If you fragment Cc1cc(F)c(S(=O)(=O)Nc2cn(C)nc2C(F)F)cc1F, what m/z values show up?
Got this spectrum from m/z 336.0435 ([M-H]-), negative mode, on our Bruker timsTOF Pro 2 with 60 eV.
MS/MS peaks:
strong (>30%): 127.036 [C7H5F2-] 107.031 [C7H4F-]
medium (5-30%): 236.044 217.047 144.025 126.047 [C5H5FN3-] 87.024 [C7H3-]
weak (<5%): 237.014 216.038 197.039 190.036 [C7H9FNO2S-] 173.051 170.029 [C7H8NO2S-] 125.002 124.018
CCS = 167.7
